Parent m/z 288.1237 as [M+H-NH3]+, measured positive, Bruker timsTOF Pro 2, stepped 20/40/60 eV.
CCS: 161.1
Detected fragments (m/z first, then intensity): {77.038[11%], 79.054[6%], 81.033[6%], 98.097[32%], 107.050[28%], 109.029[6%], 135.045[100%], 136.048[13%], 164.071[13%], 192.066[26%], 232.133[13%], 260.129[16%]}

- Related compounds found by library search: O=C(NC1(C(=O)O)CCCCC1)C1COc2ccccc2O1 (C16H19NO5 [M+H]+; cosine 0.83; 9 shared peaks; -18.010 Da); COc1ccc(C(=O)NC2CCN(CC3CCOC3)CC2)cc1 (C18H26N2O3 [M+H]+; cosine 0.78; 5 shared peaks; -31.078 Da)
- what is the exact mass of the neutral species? 304.1423
- Formula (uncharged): C16H20N2O4
- Assigned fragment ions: 260.129 C15H18NO3+, 192.066 C10H10NO3+, 135.045 C8H7O2+, 107.050 C7H7O+, 98.097 C6H12N+
- 2D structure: NC(=O)CN(C(=O)C1COc2ccccc2O1)C1CCCC1
